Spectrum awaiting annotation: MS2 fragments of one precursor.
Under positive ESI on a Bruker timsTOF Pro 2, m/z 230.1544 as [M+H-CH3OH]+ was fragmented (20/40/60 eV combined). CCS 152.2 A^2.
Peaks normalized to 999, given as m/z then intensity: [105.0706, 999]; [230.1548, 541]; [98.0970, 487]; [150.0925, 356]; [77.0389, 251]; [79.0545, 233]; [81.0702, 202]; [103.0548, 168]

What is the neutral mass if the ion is [M+H-CH3OH]+? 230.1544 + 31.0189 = 261.1733 Da.
For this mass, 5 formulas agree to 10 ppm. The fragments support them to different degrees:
C16H23NO2 +1.8 ppm, 100%
C13H24FNO3 -2.6 ppm, 34%
C9H20FN7O +7.7 ppm, 81%
The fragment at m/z 150.0925 argues against C9H20FN7O, since only C16H23NO2 gives a fit, namely C9H12NO+.
With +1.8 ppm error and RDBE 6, C16H23NO2 fits the fragments better than the alternatives.
Proposed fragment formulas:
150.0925 C9H12NO+, loss of C6H8
105.0706 C8H9+, loss of C7H11NO
103.0548 C8H7+, loss of C7H13NO
98.0970 C6H12N+, loss of C9H8O
81.0702 C6H9+, loss of C9H11NO
79.0545 C6H7+, loss of C9H13NO
77.0389 C6H5+, loss of C9H15NO; phenyl
The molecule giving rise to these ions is COC1CCCCC1NC(=O)C(C)c1ccccc1 (C16H23NO2).
